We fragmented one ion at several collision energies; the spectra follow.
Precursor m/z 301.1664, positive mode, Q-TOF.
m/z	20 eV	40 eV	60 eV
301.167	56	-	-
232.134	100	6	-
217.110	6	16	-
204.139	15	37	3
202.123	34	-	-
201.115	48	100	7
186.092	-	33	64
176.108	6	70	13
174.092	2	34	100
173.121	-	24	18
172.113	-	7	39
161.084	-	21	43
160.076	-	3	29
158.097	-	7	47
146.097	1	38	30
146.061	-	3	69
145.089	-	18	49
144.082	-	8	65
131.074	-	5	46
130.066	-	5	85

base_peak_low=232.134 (C14H18NO2+); base_peak_high=174.092 (C11H12NO+)
{"adduct": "[M+H]+", "fragments": "232.134 C14H18NO2+; 217.110 C11H13N4O+; 204.139 C13H18NO+; 202.123 C13H16NO+; 201.115 C11H13N4+; 186.092 C12H12NO+; 176.108 C11H14NO+; 174.092 C11H12NO+", "formula": "C16H20N4O2", "smiles": "COc1ccc(C)c2c1N(C(=O)C(C)n1cncn1)CCC2"}
